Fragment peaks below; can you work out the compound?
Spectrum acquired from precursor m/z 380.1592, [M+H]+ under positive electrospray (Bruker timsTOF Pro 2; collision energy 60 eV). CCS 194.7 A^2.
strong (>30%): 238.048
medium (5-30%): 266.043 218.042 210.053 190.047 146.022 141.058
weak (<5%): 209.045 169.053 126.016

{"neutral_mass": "379.1508", "precursor_ion": "C19H21F3N3O2+", "fragments": "266.043 C13H7F3NO2+; 238.048 C12H7F3NO+; 210.053 C11H7F3N+; 169.053 C11H7NO+; 146.022 C6H3F3N+", "formula": "C19H20F3N3O2", "rdbe": "10", "groups": "amide, primary amine, benzene ring, pyridine, piperidine, trifluoromethyl", "smiles": "c1cc(Oc2ccc(C(F)(F)F)cn2)ccc1C(=O)N1CCC(N)CC1C"}
